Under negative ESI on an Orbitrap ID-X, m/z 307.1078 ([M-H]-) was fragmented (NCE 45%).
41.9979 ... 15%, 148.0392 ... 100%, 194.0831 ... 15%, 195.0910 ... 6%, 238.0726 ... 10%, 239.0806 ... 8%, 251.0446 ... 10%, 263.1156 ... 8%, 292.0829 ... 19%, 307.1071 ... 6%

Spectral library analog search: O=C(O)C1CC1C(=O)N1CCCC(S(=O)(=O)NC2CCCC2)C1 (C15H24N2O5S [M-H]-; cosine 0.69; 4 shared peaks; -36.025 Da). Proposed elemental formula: C18H16N2O3. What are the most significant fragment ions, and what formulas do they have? 292.0829 C17H12N2O3-, 251.0446 C14H7N2O3-, 238.0726 C14H10N2O2-, 148.0392 C8H6NO2-, 41.9979 CNO-. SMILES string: Cc1ccc2c(c1)NC(=O)c1cc(NC(=O)C3CC3)ccc1O2.
